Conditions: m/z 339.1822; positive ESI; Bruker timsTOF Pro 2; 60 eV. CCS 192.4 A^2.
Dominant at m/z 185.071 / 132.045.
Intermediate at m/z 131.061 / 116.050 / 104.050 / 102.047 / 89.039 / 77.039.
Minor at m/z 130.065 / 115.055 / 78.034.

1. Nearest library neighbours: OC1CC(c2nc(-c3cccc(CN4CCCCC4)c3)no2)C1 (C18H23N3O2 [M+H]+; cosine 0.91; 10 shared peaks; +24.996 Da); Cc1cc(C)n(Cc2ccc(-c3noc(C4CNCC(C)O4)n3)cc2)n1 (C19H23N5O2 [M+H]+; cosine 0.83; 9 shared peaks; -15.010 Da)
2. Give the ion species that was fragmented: [M+H]+
3. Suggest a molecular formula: C19H22N4O2
4. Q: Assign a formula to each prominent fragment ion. 185.071 C11H9N2O+; 131.061 C8H7N2+; 89.039 C7H5+; 77.039 C6H5+
5. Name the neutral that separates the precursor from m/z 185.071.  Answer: C8H14N2O
6. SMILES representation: CCOC1CC(c2nc(-c3cccc(Cn4ccnc4C)c3)no2)C1
